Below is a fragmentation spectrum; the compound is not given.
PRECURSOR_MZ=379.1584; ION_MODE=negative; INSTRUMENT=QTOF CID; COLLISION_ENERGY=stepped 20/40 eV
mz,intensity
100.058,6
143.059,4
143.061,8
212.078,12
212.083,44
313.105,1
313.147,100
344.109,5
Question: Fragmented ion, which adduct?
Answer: [M+HCOO]-
Question: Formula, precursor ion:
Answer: C18H21F2N4O3-
Question: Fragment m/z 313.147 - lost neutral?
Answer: CH3FO2
Question: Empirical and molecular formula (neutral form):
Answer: C17H20F2N4O
Question: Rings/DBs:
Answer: 9
Question: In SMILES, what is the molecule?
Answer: CC(NC(=O)N1CCCC1C(F)F)c1cccc(-n2cccn2)c1
